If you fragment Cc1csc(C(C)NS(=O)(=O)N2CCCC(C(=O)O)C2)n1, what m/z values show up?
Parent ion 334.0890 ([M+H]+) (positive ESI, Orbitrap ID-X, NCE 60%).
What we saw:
126.0367 | 100; 84.0803 | 21; 73.0102 | 18; 112.0752 | 14; 130.0858 | 10; 44.9792 | 5
